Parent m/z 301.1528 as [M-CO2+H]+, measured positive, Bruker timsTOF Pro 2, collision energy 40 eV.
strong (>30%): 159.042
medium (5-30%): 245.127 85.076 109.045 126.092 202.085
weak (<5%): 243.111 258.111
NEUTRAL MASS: 344.1348
CANDIDATE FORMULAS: C16H19F3N2O3 (+1.7 ppm), C11H23ClF2N6S (-2.3 ppm), C10H21FN4O8 (+2.9 ppm), C19H18F2N2O2 (+5.0 ppm); 69 CHNOPSFCl formulas within 10 ppm
FORMULA: C16H19F3N2O3
FRAGMENTS: 245.127 C12H16F3N2+, 202.085 C10H11F3N+, 159.042 C8H6F3+, 126.092 C7H12NO+, 109.045 C7H6F+, 85.076 C4H9N2+
SMILES: CC(C(=O)O)C(=O)N1CCN(Cc2ccc(C(F)(F)F)cc2)CC1
